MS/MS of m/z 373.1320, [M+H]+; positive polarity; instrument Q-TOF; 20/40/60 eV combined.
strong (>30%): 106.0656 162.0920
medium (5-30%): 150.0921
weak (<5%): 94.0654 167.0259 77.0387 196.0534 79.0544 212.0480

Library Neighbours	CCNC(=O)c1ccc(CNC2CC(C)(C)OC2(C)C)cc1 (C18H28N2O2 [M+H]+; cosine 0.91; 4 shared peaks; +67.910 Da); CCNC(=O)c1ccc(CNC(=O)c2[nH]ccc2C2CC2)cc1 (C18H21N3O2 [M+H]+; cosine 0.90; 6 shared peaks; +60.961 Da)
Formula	C20H21ClN2O3
Precursor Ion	C20H22ClN2O3+
Fragments	162.0920 C10H12NO+; 150.0921 C9H12NO+; 106.0656 C7H8N+
Diagnostic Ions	77.0387 = phenyl
Smiles	CCNC(=O)c1ccc(CNC(=O)Cc2cc(Cl)cc3c2OCC3)cc1
